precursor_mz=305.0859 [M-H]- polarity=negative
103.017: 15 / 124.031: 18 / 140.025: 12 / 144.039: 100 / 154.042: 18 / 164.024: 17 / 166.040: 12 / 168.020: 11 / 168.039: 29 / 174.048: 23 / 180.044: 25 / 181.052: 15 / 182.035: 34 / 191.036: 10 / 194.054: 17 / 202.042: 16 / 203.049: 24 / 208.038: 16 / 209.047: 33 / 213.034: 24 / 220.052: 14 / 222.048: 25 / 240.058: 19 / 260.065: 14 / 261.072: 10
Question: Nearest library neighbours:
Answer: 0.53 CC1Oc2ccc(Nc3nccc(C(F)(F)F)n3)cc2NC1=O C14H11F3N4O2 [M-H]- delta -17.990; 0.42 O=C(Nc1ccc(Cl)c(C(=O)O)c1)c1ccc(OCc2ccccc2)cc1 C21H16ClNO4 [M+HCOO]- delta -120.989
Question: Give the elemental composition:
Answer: C14H12F2N4O2
Question: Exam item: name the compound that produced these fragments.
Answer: 6-{[6-(difluoromethyl)pyrimidin-4-yl]amino}-2-methyl-3,4-dihydro-2H-1,4-benzoxazin-3-one
Question: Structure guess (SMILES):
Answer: CC1Oc2ccc(Nc3cc(C(F)F)ncn3)cc2NC1=O
Question: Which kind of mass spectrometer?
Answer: Bruker timsTOF Pro 2
Question: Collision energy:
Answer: 60 eV
Question: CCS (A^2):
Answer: 169.0
